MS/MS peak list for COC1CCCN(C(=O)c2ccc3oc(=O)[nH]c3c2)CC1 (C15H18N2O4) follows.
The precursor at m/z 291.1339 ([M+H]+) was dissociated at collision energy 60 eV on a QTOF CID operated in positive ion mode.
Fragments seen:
[78.0348,53] [98.0963,6] [106.0294,100] [134.0243,56] [162.0213,77]
CCS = 168.0
